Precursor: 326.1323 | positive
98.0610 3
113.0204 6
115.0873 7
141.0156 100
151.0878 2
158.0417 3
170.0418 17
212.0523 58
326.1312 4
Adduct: [M+H]+
Formula: C15H17F2N3O3
Smiles: CN1CCC(NC(=O)CCNC(=O)c2ccc(F)cc2F)C1=O
Instrument: Bruker timsTOF Pro 2
Collision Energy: stepped 20/40/60 eV
Ccs: 170.9
